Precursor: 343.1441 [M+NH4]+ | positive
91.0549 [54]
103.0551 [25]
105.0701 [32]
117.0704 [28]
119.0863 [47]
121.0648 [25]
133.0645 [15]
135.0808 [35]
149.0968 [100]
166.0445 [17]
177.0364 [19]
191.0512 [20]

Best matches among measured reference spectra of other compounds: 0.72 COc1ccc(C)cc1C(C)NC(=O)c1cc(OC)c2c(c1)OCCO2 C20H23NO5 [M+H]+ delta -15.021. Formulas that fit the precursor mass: C14H19N3O4S (+2.0 ppm), C19H16FNO3 (-3.5 ppm), C12H16FN7OS (-5.6 ppm), C12H18F3N3O2S (+9.5 ppm), C10H21ClN5O3P (+9.9 ppm); 56 CHNOPSFCl formulas within 10 ppm. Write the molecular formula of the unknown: C14H19N3O4S. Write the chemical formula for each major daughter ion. 149.0968 C10H13O+; 119.0863 C9H11+; 91.0549 C7H7+. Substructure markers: 91.0549 = benzyl/tropylium. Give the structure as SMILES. COc1cc(C(C)C)c(S(=O)(=O)Nc2nonc2C)cc1C. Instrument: Bruker timsTOF Pro 2. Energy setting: 60 eV. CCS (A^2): 187.3.
